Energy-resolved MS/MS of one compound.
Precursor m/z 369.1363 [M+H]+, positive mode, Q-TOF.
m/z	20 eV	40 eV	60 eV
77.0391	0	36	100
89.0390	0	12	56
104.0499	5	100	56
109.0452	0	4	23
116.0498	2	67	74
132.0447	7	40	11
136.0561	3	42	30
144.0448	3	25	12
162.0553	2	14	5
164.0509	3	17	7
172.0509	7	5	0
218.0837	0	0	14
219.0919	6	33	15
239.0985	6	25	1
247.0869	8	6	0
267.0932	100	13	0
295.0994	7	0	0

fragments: 164.0509 C9H7FNO+, 162.0553 C9H8NO2+, 136.0561 C8H7FN+, 132.0447 C8H6NO+, 109.0452 C7H6F+, 104.0499 C7H6N+, 77.0391 C6H5+
formula: C19H17FN4O3
smiles: CCOC(=O)CN(C(=O)c1cn(-c2ccccc2)nn1)c1ccccc1F
